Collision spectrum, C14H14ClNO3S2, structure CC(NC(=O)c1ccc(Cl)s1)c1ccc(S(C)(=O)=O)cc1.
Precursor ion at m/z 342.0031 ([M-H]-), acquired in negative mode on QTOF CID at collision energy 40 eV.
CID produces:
- {224.038, 3}
- {209.014, 2}
- {155.018, 100}
- {139.993, 12}
- {116.957, 100}
- {80.981, 54}
- {78.986, 5}
Ion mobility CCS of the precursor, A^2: 181.1
